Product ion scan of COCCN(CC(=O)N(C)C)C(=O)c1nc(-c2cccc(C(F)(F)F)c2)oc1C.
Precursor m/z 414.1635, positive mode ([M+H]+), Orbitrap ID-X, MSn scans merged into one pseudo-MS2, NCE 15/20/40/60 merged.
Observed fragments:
[184.0368, 100], [272.0530, 60], [87.0229, 20], [107.0291, 19], [212.0318, 15], [137.0197, 14], [341.1104, 13], [43.0179, 12], [369.1051, 12], [134.0400, 8], [157.0258, 7], [165.0259, 5], [127.0353, 3], [244.0580, 2], [156.0181, 2], [117.0135, 2]
